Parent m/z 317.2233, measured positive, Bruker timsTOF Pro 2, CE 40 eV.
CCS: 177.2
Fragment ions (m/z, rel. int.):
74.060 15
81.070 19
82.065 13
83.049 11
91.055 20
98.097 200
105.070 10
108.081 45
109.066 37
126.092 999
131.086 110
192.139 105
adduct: [M+H]+
neutral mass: 316.2151
formula: C19H28N2O2
precursor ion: C19H29N2O2+
diagnostic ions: 91.055 = benzyl/tropylium
smiles: O=C(C1CCCNCC1)N1CCOC(CCc2ccccc2)C1
